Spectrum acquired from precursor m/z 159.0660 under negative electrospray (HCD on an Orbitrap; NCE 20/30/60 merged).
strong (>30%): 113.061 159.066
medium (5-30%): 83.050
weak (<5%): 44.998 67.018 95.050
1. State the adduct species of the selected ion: [M-H]-
2. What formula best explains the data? C7H12O4
3. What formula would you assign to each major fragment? 113.061 C6H9O2-, 83.050 C5H7O-, 67.018 C4H3O-
4. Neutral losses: CH2O2 (formic acid (or H2O + CO)) to 113.061
5. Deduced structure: C1COCCC1C(O)C(=O)O
